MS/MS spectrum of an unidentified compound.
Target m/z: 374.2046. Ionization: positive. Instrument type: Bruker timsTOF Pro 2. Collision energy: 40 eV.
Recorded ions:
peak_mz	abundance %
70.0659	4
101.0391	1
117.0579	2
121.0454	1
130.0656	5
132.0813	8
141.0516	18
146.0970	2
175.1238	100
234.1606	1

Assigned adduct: [M+H]+. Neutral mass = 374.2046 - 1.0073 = 373.1973 Da.
A 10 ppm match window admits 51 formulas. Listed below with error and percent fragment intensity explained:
C16H23N9O2 -0.4 ppm, 100%
C18H26F3N3O2 -1.0 ppm, 100%
C21H25F2N3O +2.0 ppm, 100%
C14H22F3N9 +6.2 ppm, 100%
Fragments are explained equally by C21H25F2N3O and C16H23N9O2; identified formula C21H25F2N3O (+2.0 ppm, RDBE 10).
Fragment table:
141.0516 C8H7F2+, loss of C13H19N3O
132.0813 C9H10N+, loss of C12H16F2N2O
130.0656 C9H8N+, loss of C12H18F2N2O
70.0659 C4H8N+, loss of C17H18F2N2O
Annotation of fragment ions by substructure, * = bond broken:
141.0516 *C(C)c1ccc(F)c(F)c1
Compound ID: N-[1-(3,4-difluorophenyl)ethyl]-N-methyl-2-[4-(pyridin-4-yl)piperidin-1-yl]acetamide; molecular formula C21H25F2N3O; SMILES CC(c1ccc(F)c(F)c1)N(C)C(=O)CN1CCC(c2ccncc2)CC1
